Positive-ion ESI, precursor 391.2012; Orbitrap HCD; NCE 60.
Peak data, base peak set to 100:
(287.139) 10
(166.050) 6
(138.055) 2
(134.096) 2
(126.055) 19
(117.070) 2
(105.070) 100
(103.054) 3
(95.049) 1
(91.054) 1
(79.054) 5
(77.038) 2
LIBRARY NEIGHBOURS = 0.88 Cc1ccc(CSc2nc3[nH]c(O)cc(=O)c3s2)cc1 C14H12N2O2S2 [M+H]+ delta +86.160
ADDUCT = [M+H]+
FORMULA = C24H26N2O3
PRECURSOR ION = C24H27N2O3+
FRAGMENTS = 287.139 C16H19N2O3+, 126.055 C6H8NO2+, 105.070 C8H9+
SMILES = Cc1ccc(COc2cn(CC(=O)NCCc3ccccc3)c(C)cc2=O)cc1
